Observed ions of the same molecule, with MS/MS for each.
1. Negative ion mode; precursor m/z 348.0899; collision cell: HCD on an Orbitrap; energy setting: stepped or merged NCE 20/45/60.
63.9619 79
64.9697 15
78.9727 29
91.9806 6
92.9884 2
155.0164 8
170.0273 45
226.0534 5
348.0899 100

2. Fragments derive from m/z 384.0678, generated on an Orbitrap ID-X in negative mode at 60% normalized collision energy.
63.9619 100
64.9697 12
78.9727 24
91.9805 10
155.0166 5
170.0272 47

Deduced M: 349.0972 from 348.0899 as [M-H]-, 349.0984 from 384.0678 as [M+Cl]-.
Candidate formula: C17H19NO5S. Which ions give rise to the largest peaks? from the [M+Cl]- precursor, 155.0166 C7H7O2S-; 91.9805 CH2NO2S-; 78.9727 HNO2S-; 64.9697 HO2S-; 63.9619 O2S-. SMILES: c1cccc(CS(=O)(=O)NCC(C)(O)c2ccc3c(c2)OCO3)c1.
